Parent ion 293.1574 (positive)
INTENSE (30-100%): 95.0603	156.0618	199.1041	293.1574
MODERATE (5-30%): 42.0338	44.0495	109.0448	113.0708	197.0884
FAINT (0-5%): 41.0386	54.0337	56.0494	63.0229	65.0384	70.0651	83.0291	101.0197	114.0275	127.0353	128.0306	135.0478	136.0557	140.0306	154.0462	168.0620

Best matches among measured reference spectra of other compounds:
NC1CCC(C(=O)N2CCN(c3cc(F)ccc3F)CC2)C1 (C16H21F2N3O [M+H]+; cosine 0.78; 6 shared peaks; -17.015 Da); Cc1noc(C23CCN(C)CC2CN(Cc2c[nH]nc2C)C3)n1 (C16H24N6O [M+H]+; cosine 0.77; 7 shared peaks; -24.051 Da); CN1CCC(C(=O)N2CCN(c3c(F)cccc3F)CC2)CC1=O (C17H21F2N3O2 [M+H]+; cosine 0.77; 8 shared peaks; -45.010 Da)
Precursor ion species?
[M+H]+
Write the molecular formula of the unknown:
C15H18F2N4
Predicted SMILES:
Cc1cc(CN2CCN(c3cccc(F)c3F)CC2)n[nH]1
MS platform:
Orbitrap ID-X, MSn scans merged into one pseudo-MS2
Which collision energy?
stepped or merged NCE 20/30/40/60
